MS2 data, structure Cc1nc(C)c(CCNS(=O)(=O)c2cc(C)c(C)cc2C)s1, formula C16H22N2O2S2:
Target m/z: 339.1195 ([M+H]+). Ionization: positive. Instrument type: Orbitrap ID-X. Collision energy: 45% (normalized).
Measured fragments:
# strong
119.0854; 137.0961; 140.0528; 147.0916
# medium
91.0541; 99.0262; 117.0698; 126.0371; 127.0449; 183.0475; 339.1193
# weak
65.0385; 112.0215; 128.0528; 138.0372
